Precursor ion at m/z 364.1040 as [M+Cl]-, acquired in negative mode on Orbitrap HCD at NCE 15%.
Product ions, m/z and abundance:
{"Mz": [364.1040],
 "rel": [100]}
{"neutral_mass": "329.1351", "candidate_formulas": "C14H29Cl2NOS (-0.3 ppm), C10H19ClF3N7 (+1.0 ppm), C15H18F3N3O2 (-1.6 ppm), C16H22F2NO2P (-3.1 ppm), C8H18F3N9S (-3.6 ppm); 25 CHNOPSFCl formulas within 5 ppm", "formula": "C15H18F3N3O2", "precursor_ion": "C15H18ClF3N3O2-"}
